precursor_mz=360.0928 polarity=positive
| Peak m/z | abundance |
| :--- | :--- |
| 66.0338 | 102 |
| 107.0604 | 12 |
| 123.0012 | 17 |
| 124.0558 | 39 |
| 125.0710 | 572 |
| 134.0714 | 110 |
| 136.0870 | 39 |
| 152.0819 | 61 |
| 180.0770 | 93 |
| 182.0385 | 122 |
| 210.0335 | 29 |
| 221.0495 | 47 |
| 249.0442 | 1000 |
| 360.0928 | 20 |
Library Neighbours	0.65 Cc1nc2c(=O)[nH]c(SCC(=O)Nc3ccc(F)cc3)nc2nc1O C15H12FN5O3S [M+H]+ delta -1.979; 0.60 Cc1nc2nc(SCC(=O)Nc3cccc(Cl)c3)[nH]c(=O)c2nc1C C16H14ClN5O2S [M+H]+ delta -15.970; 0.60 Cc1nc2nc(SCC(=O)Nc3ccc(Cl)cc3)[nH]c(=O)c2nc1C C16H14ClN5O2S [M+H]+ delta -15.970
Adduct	[M+H]+
Neutral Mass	359.0852
Candidate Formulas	C14H8F3N9 (+0.1 ppm), C16H14FN5O2S (+0.8 ppm), C15H16ClF2N3O3 (+1.9 ppm), C13H15F2N5O3S (-2.3 ppm); 52 CHNOPSFCl formulas within 5 ppm
Formula	C16H14FN5O2S
Smiles	Cc1nc2nc(SCC(=O)Nc3ccc(F)cc3)[nH]c(=O)c2nc1C
Instrument	Orbitrap ID-X
Collision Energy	merged NCE 15/20/60
